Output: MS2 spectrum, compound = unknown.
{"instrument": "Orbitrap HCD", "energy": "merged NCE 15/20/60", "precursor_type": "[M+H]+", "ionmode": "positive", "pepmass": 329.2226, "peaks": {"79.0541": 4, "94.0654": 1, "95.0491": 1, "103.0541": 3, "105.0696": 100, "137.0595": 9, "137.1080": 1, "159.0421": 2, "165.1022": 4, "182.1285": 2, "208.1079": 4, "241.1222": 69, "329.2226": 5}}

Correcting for [M+H]+, the parent compound comes out at 329.2226 - 1.0073 = 328.2153 Da.
Formula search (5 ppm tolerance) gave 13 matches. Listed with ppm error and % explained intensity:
C20H28N2O2 +0.7 ppm, 96%
C13H28N8S -1.3 ppm, 89%
C15H29ClN6 +3.4 ppm, 89%
The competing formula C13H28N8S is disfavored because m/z 137.0595, explained by C20H28N2O2 as C8H9O2+, is not a subformula ion of it.
Given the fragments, C20H28N2O2 is the most plausible formula (+0.7 ppm; RDBE 8).
Top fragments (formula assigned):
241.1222 C16H17O2+, loss of C4H12N2
137.0595 C8H9O2+, loss of C12H20N2
105.0696 C8H9+, loss of C12H20N2O2
79.0541 C6H7+, loss of C14H22N2O2
Substructures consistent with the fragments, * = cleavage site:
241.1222 *Cc1ccc(OCCc2ccccc2)c(OC)c1
105.0696 *CCc1ccccc1
79.0541 *c1ccccc1
The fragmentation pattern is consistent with c1(CNCCN(C)C)ccc(OCCc2ccccc2)c(OC)c1, formula C20H28N2O2.
